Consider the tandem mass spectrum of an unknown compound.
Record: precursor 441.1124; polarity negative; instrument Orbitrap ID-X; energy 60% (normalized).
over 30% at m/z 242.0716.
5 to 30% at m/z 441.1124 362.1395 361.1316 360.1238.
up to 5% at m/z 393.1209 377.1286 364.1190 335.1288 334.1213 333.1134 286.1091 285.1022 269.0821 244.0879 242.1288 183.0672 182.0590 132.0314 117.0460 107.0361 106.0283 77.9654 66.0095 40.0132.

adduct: [M-H]-
neutral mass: 442.1212
formula: C23H18N6O2S
class: Organoheterocyclic compounds > Diazines > Pyrimidines and pyrimidine derivatives
smiles: c1(Nc2nc(-c3cccc(-c4ccccc4)c3)c3[nH]cnc3n2)ccc(S(N)(=O)=O)cc1
name: CDK2 inhibitor 73
